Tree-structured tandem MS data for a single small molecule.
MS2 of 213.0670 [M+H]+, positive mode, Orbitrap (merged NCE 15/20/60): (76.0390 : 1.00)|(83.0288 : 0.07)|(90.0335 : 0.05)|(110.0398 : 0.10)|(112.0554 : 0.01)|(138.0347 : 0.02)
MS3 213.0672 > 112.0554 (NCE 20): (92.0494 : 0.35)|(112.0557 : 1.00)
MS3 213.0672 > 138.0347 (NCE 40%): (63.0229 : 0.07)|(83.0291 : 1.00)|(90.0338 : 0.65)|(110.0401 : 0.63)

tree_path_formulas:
C9H10FN2O3+ -(C3H3NO3)-> C6H7FN+
C9H10FN2O3+ -(C2H5NO2)-> C7H5FNO+
1. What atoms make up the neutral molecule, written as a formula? C9H9FN2O3
2. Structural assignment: O=C(O)CNC(=O)Nc1ccccc1F
